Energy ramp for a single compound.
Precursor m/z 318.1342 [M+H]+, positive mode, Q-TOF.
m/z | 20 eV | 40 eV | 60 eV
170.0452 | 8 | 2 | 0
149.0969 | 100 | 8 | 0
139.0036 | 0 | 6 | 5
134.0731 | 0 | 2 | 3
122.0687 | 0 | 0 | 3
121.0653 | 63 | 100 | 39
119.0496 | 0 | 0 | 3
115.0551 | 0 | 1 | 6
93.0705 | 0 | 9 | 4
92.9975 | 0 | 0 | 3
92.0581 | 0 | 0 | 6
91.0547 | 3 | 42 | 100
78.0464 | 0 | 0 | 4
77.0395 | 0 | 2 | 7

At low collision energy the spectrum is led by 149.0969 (C10H13O+); at high energy, 91.0547 (C7H7+) takes over.
Fragment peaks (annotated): 149.0969 C10H13O+; 121.0653 C8H9O+; 91.0547 C7H7+
Top-ranked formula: C17H19NO5
Give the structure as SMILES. COc1ccccc1CC(C)N(C)C(=O)c1cc(C(=O)O)co1
